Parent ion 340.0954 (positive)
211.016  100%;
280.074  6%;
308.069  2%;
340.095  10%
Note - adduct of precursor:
[M+H]+
Monoisotopic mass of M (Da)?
339.0874
What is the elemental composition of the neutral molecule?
C16H18ClNO5
DBE:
8
Structure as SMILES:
COC(=O)C1CCCN1C(=O)c1cc(Cl)c2c(c1)OCCCO2
Instrument:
Bruker timsTOF Pro 2
Which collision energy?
20 eV
CCS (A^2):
177.5
